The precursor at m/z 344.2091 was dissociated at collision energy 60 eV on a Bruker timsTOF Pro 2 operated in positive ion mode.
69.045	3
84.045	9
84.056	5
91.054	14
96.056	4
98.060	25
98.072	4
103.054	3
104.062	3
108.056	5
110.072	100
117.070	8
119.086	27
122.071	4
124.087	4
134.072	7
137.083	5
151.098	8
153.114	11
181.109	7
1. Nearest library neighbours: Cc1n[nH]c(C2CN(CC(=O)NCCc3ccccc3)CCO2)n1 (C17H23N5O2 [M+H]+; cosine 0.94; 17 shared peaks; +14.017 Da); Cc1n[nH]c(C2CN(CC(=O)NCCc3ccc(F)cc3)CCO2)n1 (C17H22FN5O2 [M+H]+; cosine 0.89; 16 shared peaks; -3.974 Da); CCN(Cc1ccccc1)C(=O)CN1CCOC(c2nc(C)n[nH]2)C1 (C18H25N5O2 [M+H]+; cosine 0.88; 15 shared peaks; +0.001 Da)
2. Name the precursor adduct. [M+H]+
3. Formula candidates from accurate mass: C18H25N5O2 (+2.9 ppm), C14H30FNO7 (+3.5 ppm), C10H30ClN9S (-4.4 ppm), C13H23F2N9 (-7.6 ppm); 27 CHNOPSFCl formulas within 10 ppm
4. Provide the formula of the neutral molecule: C18H25N5O2
5. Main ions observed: 153.114 C7H13N4+; 151.098 C7H11N4+; 119.086 C9H11+; 117.070 C9H9+; 110.072 C5H8N3+; 98.060 C5H8NO+; 91.054 C7H7+; 84.045 C4H6NO+
6. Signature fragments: 91.054 = benzyl/tropylium
7. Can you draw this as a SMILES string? Cc1n[nH]c(C2CN(CC(=O)NCCc3ccccc3C)CCO2)n1
